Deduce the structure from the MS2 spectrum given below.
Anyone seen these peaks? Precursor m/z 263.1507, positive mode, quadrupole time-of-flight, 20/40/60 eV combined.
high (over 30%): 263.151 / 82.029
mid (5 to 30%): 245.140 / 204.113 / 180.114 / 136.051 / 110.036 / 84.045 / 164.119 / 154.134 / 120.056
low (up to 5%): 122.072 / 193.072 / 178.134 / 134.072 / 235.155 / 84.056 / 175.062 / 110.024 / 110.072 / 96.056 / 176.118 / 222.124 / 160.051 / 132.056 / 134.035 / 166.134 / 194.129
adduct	[M+H]+
formula	C13H18N4O2
smiles	CCC(CC)c1cc(NC(=O)c2cc(C)no2)[nH]n1
